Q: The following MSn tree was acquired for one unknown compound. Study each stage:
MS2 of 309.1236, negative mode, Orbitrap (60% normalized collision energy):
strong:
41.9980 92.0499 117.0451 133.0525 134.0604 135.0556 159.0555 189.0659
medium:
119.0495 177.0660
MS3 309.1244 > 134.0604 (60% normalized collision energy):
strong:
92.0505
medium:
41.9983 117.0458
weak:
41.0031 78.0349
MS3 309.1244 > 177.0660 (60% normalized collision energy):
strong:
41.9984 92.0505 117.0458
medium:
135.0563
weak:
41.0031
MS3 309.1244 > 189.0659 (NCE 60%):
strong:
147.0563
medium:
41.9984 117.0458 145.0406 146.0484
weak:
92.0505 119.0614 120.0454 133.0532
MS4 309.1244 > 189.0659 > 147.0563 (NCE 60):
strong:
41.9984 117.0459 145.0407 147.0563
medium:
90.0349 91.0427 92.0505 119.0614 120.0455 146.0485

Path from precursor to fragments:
C18H17N2O3- -(C10H9NO2)-> C8H8NO-
C18H17N2O3- -(C9H8O)-> C9H9N2O2-
C18H17N2O3- -(C8H8O)-> C10H9N2O2- -(C2H2O)-> C8H7N2O-
ADDUCT	[M-H]-
FORMULA	C18H18N2O3
SMILES	CC(=O)Nc1ccc(C(=O)NCC2COc3ccccc32)cc1
